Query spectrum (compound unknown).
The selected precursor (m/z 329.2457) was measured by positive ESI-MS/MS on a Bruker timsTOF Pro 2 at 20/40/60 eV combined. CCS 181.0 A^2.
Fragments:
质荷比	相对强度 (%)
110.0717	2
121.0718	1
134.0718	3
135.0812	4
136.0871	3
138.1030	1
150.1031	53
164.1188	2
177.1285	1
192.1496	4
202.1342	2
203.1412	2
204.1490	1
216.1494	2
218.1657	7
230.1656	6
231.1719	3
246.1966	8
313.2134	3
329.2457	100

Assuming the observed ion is [M+H]+, M is 329.2457 - 1.0073 = 328.2384 Da.
Within 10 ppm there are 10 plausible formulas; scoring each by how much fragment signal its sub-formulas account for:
C15H29FN6O -0.8 ppm, 72%
C18H28N6 +2.7 ppm, 93%
C22H32O2 -5.5 ppm, 28%
C15H32N6S -7.6 ppm, 61%
Fragment-based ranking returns C18H28N6; error = +2.7 ppm, RDBE = 8.
Given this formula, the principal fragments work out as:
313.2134 C17H25N6+, loss of CH4
246.1966 C15H24N3+, loss of C3H5N3
231.1719 C14H21N3+, loss of C4H8N3
230.1656 C14H20N3+, loss of C4H9N3
218.1657 C13H20N3+, loss of C5H9N3
192.1496 C11H18N3+, loss of C7H11N3
150.1031 C8H12N3+, loss of C10H17N3
136.0871 C7H10N3+, loss of C11H19N3
135.0812 C7H9N3+, loss of C11H20N3
Fragment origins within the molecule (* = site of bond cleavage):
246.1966 *C1CCCN(c2cc(C(C)C)nc(C(C)C)n2)C1
150.1031 *CCCC(C*)c1nncn1C
The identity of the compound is CC(C)c1cc(N2CCCC(c3nncn3C)C2)nc(C(C)C)n1, formula C18H28N6.
